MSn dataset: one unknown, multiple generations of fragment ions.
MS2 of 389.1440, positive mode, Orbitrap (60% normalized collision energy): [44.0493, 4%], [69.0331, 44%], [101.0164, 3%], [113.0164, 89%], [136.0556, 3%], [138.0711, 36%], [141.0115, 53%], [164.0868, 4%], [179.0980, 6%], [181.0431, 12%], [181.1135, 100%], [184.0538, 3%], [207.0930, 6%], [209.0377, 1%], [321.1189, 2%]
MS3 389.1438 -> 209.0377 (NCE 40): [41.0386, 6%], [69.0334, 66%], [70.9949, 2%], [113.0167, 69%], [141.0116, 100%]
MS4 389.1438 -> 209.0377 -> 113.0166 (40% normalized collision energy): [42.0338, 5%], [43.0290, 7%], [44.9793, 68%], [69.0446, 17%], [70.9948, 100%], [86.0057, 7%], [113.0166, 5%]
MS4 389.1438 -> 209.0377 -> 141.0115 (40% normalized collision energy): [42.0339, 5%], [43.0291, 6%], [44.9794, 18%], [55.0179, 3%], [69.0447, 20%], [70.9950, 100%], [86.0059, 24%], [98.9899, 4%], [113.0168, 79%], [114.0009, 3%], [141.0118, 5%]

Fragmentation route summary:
C19H22FN4O2S+ -(C10H13FN2)-> C9H9N2O2S+ -(C5H4O2)-> C4H5N2S+
C19H22FN4O2S+ -(C10H13FN2)-> C9H9N2O2S+ -(C4H4O)-> C5H5N2OS+
{"adduct": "[M+H]+", "formula": "C19H21FN4O2S", "smiles": "O=C(Nc1nc(CC(=O)N2CCN(c3ccc(F)cc3)CC2)cs1)C1CC1"}
